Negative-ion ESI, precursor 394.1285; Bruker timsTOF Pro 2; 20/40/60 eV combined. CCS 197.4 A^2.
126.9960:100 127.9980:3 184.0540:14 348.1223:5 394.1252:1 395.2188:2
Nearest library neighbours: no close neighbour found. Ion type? [M+HCOO]-. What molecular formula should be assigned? C16H20ClN5O2. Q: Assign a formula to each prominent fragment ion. 348.1223 C16H19ClN5O2-, 184.0540 C9H11ClNO-, 126.9960 C6H4ClO-. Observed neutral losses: CH2O2 (formic acid from the adduct) to 348.1223. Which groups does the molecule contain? urea, benzene ring, aryl chloride. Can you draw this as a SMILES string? CC(CNC(=O)NCc1nnc2n1CCC2)Oc1cccc(Cl)c1. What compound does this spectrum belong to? 1-[2-(3-chlorophenoxy)propyl]-3-({5H,6H,7H-pyrrolo[2,1-c][1,2,4]triazol-3-yl}methyl)urea.
